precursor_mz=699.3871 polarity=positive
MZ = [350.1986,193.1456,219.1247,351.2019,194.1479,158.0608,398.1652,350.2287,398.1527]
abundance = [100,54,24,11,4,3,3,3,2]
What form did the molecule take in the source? [2M+H]+
What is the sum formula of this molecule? C20H23N5O
Fragment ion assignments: 350.1986 C20H24N5O+, 219.1247 C11H15N4O+, 193.1456 C10H17N4+, 158.0608 C10H8NO+
Which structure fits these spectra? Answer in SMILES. c1(C2CCN(C(=O)c3cc4cc(C)ccc4[nH]3)CC2)nnc2n1CCC2
Instrument: Bruker timsTOF Pro 2
Which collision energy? stepped 20/40/60 eV
Collision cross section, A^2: 248.5
